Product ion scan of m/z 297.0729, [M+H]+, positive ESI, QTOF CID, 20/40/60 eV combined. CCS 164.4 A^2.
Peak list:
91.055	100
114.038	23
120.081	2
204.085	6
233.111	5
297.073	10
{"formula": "C13H16N2O2S2", "smiles": "Cc1cnc(CCNS(=O)(=O)Cc2ccccc2)s1"}
